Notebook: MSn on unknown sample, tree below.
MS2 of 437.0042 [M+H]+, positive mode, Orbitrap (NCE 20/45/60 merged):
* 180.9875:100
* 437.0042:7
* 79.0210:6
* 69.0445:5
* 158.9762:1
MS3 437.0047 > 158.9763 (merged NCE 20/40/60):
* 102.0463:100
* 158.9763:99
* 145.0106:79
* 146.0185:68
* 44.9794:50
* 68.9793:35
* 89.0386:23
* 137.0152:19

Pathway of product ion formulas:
C20H16Cl3N2OS+ -(C13H11ClN2OS)-> C7H5Cl2+
Molecular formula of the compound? C20H15Cl3N2OS
Which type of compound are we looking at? 1-benzothiophenes
What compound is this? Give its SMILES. Clc1ccc(C(Cn2ccnc2)OCc2csc3c(Cl)cccc23)c(Cl)c1
Compound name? Sertaconazole
